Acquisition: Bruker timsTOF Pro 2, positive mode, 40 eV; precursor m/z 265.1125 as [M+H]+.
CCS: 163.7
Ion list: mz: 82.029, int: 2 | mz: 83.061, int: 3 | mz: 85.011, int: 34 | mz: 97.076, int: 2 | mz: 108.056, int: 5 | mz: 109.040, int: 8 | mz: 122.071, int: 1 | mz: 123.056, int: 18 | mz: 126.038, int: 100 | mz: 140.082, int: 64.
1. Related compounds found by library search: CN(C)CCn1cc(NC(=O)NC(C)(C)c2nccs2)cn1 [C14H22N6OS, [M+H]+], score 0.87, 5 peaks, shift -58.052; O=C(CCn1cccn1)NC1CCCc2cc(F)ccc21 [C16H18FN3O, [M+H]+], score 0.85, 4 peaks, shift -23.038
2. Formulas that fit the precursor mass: C12H22ClO2P (+2.4 ppm), C6H15F3N4O4 (+2.6 ppm), C12H16N4OS (+2.8 ppm), C9H14F6N2 (-3.4 ppm); 21 CHNOPSFCl formulas within 10 ppm
3. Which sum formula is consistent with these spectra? C12H16N4OS
4. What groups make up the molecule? methoxy; thiazole; pyrimidine
5. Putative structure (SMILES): Cc1nc(C)sc1CNc1cc(C)nc(OC)n1
6. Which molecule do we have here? N-[(2,4-dimethyl-1,3-thiazol-5-yl)methyl]-2-methoxy-6-methylpyrimidin-4-amine
